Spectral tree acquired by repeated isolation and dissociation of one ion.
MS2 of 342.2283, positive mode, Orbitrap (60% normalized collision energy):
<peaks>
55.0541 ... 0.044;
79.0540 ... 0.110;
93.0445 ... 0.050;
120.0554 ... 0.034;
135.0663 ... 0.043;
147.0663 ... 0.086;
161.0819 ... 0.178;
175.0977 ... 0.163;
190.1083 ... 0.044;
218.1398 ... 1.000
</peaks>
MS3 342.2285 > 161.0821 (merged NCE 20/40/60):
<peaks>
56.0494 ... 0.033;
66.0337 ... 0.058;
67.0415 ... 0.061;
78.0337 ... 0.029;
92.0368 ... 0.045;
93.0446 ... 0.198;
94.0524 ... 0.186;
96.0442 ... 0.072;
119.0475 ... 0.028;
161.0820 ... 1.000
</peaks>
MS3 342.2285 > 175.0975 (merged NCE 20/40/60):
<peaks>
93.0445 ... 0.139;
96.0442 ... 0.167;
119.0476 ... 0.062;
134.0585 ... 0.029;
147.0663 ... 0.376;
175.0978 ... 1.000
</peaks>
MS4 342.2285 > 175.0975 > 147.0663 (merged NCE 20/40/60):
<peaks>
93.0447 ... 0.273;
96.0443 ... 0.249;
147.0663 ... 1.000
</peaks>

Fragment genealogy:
C19H28N5O+ -(C11H19NO)-> C8H9N4+
C19H28N5O+ -(C10H17NO)-> C9H11N4+ -(C2H4)-> C7H7N4+
1. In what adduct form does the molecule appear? [M+H]+
2. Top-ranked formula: C19H27N5O
3. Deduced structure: O=C(CCC1CCCC1)N1CCCN(c2nnc3ccccn23)CC1
4. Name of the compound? 3-CYCLOPENTYL-1-(4-{[1,2,4]TRIAZOLO[4,3-A]PYRIDIN-3-YL}-1,4-DIAZEPAN-1-YL)PROPAN-1-ONE
